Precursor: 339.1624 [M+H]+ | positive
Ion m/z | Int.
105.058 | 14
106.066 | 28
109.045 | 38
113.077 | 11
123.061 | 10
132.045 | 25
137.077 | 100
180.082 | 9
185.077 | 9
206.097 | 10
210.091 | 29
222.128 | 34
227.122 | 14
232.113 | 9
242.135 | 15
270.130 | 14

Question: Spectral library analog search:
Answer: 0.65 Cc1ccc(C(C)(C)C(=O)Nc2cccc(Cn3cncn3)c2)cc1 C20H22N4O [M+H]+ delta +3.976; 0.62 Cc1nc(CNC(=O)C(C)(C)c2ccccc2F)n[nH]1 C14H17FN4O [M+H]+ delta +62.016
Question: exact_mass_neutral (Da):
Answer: 338.1543
Question: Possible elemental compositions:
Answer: C11H21ClF2N8 (+1.6 ppm), C19H19FN4O (+2.5 ppm), C9H20F2N10S (-2.9 ppm); 47 CHNOPSFCl formulas within 10 ppm
Question: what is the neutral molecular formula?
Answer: C19H19FN4O
Question: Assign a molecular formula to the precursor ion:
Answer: C19H20FN4O+
Question: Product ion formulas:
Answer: 222.128 C16H16N+, 137.077 C9H10F+, 109.045 C7H6F+
Question: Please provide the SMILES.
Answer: C(c1cccc(NC(=O)C(C)(C)c2ccccc2F)c1)n1cncn1
Question: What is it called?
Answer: 2-(2-fluorophenyl)-2-methyl-N-{3-[(1H-1,2,4-triazol-1-yl)methyl]phenyl}propanamide
Question: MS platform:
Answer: Bruker timsTOF Pro 2
Question: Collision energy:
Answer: 40 eV
Question: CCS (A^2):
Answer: 185.1
